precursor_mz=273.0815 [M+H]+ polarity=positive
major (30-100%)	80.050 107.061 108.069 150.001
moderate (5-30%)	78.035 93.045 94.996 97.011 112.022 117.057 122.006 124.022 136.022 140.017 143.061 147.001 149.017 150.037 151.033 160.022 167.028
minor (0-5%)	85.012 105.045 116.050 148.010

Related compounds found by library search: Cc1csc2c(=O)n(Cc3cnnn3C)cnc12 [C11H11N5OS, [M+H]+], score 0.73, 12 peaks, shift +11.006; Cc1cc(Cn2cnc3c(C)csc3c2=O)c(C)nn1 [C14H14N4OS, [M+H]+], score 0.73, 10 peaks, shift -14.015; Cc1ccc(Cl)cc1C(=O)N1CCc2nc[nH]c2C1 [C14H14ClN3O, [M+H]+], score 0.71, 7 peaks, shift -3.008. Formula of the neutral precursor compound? C13H12N4OS. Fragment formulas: 167.028 C7H7N2OS+, 151.033 C7H7N2S+, 150.001 C7H4NOS+, 149.017 C7H5N2S+, 147.001 C7H3N2S+, 108.069 C6H8N2+, 107.061 C6H7N2+, 78.035 C5H4N+. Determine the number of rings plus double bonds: 10. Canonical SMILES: Cc1ncc(Cn2cnc3c(C)csc3c2=O)cn1. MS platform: Bruker timsTOF Pro 2. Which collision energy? 60 eV.
